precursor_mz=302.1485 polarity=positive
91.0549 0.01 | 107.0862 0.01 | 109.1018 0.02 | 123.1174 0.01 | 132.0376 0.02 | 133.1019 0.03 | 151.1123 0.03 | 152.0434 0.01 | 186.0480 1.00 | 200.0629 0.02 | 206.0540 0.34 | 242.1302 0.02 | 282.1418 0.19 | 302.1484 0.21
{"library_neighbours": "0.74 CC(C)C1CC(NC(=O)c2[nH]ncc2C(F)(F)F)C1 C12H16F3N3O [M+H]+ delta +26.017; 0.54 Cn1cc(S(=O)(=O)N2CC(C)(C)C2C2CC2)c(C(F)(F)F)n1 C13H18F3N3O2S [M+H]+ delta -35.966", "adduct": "[M+H]+", "formula": "C14H18F3N3O", "precursor_ion": "C14H19F3N3O+", "neutral_losses": "FH (hydrogen fluoride) to 282.1418", "rdbe": "6", "groups": "amide, pyrazole, trifluoromethyl", "smiles": "O=C(Nc1c[nH]nc1C(F)(F)F)C1CC1C1CCCCC1", "instrument": "Bruker timsTOF Pro 2", "collision_energy": "20 eV", "ccs": "172.7"}
